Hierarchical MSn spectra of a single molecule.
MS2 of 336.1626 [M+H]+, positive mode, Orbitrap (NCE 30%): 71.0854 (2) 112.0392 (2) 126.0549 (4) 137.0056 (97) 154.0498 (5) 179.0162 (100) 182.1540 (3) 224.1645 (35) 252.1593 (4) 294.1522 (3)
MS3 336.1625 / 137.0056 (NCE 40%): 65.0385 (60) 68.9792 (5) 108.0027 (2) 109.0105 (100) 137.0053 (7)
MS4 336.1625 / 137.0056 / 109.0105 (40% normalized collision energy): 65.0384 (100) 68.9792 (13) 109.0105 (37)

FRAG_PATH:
C18H26NO3S+, minus C11H21NO2 gives C7H5OS+, minus CO gives C6H5S+
{"formula": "C18H25NO3S", "smiles": "CCCCC(CC)CN1C(=O)C(O)=C(C(C)=O)C1c1cccs1"}
